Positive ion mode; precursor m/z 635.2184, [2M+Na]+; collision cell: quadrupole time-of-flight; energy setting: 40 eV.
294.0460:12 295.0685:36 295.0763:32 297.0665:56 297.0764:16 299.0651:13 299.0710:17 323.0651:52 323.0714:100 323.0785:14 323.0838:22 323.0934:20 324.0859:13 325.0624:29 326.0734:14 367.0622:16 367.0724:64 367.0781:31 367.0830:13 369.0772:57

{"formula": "C14H18N4O2S", "rdbe": "8"}
